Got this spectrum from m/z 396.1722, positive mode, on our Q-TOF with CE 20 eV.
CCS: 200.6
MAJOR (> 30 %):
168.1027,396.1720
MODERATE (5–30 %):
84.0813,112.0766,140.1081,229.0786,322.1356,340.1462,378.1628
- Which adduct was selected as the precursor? [M+H]+
- What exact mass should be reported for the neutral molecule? 395.1645
- Which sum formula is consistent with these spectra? C22H22FN3O3
- Which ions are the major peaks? 378.1628 C22H21FN3O2+; 340.1462 C19H19FN3O2+; 322.1356 C19H17FN3O+; 229.0786 C13H10FN2O+; 140.1081 C8H14NO+; 112.0766 C6H10NO+; 84.0813 C5H10N+
- SMILES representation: CCC(=O)N1CCCC(C(=O)Nc2ccc3nc(-c4ccc(F)cc4)oc3c2)C1
